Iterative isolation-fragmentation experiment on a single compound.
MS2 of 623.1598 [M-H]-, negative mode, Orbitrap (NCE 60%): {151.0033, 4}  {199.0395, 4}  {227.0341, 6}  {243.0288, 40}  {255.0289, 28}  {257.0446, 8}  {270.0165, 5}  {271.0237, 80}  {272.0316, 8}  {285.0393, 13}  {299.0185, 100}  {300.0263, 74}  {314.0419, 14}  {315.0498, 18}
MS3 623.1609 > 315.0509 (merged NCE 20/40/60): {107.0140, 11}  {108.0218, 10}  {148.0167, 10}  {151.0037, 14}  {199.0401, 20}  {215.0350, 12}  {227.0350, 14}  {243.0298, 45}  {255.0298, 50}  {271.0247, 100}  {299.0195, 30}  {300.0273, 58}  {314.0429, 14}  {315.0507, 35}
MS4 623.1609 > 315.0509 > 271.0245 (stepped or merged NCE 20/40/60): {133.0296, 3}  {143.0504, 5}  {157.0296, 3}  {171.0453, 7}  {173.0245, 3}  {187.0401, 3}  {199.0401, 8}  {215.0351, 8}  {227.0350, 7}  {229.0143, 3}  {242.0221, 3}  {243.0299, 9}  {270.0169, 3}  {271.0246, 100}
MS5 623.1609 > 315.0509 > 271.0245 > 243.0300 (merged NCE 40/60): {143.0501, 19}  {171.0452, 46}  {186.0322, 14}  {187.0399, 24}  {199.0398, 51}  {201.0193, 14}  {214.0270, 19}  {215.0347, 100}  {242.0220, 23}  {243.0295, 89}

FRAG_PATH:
C28H31O16- -(C12H20O9)-> C16H11O7- -(C2H4O)-> C14H7O6- -(CO)-> C13H7O5-
1. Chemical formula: C28H32O16
2. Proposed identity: Narcissoside
3. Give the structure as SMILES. COc1cc(-c2oc3cc(O)cc(O)c3c(=O)c2OC2OC(COC3OC(C)C(O)C(O)C3O)C(O)C(O)C2O)ccc1O
